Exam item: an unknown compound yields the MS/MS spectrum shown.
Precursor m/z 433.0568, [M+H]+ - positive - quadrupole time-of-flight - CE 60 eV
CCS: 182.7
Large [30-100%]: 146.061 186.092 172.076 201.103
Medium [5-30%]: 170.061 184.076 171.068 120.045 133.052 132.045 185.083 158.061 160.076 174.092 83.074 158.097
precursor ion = C20H19BrFN2O3+
formula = C20H18BrFN2O3
rdbe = 12
groups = amide; benzene ring; piperidine; aryl fluoride; aryl bromide
smiles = O=C(COc1ccc(Br)cc1F)N1CCCC(c2nc3ccccc3o2)C1
